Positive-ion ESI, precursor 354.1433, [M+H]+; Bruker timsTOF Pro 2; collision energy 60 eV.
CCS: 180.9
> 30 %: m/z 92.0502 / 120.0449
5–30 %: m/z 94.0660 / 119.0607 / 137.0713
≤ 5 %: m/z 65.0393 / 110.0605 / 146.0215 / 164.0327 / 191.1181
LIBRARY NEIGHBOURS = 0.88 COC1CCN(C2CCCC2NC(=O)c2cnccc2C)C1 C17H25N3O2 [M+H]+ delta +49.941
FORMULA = C17H18F3N3O2
SMILES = Cc1ncccc1C(=O)NC(C)(C)COc1ccc(C(F)(F)F)cn1
